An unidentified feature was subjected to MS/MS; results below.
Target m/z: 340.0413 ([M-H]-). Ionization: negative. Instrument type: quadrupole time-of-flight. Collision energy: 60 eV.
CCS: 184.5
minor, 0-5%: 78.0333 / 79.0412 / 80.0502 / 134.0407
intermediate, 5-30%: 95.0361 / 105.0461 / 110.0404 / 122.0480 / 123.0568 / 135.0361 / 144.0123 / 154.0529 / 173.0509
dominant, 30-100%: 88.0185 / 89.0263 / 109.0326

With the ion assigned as [M-H]-, the free molecule has mass 340.0413 + 1.0073 = 341.0486.
10 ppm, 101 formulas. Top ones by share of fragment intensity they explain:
C11H6F3N7O3 +0.5 ppm, 100%
C8H11Cl2F2N9 +0.9 ppm, 100%
C9H8F5N7S +1.1 ppm, 100%
C13H12FN3O5S +1.2 ppm, 100%
C8H7F4N7O4 -2.9 ppm, 100%
On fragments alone C13H12FN3O5S and C11H6F3N7O3 are a draw. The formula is C13H12FN3O5S (+1.2 ppm, RDBE 9).
Explained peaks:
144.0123 C5H6NO2S-, loss of C8H5FN2O3
123.0568 C6H7N2O-, loss of C7H4FNO4S
110.0404 C6H5FN-, loss of C7H6N2O5S
105.0461 C6H5N2-, loss of C7H6FNO5S
88.0185 C6H2N-, loss of C7H9FN2O5S
80.0502 C5H6N-, loss of C8H5FN2O5S
78.0333 C5H4N-, loss of C8H7FN2O5S
Bond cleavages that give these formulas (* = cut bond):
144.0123 *c1cc(S(*)(=O)=O)cn1C
123.0568 *c1cc(C(N)=O)n(C)c1
110.0404 *Nc1ccc(*)c(F)c1
80.0502 *c1cc(*)n(C)c1
Taken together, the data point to c1(C(N)=O)cc(S(=O)(=O)Nc2ccc(C(=O)O)c(F)c2)cn1C (C13H12FN3O5S).
